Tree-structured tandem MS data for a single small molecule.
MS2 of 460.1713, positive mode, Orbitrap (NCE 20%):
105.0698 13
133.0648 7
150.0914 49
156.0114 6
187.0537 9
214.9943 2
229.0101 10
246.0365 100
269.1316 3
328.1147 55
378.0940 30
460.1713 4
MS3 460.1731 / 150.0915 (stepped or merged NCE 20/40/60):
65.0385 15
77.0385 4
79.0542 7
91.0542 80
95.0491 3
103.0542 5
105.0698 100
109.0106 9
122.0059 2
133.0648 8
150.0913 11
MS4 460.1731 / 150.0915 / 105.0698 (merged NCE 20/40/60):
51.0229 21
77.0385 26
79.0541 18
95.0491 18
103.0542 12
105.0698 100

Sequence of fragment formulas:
C23H30N3O3S2+, minus C14H18N2O2S2 gives C9H12NO+, minus CH3NO gives C8H9+
Question: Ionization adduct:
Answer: [M+H]+
Question: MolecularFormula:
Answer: C23H29N3O3S2
Question: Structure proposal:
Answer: c1cc(NC(=S)NC(=O)CCc2ccccc2)ccc1S(=O)(=O)N(C)C1CCCCC1
